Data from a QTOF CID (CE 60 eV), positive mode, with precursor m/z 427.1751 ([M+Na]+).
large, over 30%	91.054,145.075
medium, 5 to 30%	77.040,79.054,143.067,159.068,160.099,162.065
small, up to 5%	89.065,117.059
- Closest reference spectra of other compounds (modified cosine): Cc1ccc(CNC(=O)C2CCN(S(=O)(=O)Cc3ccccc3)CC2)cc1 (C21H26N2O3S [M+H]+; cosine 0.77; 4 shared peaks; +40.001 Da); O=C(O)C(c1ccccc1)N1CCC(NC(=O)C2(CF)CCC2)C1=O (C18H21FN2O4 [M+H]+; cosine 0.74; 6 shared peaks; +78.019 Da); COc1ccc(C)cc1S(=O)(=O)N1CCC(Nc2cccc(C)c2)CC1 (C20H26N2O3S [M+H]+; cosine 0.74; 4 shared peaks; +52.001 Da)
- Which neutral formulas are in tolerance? C10H23F3N10O4 (+0.7 ppm), C23H24N4O3 (+2.6 ppm), C14H27F3N4O6 (-5.9 ppm), C20H25F5N2O (-7.0 ppm), C18H33N2O4PS (-9.9 ppm); 118 CHNOPSFCl formulas within 10 ppm
- What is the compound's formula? C23H24N4O3
- Assigned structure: Cc1ccn2ncc(C(=O)NC3C4CCC(C4)C3C(=O)OCc3ccccc3)c2n1
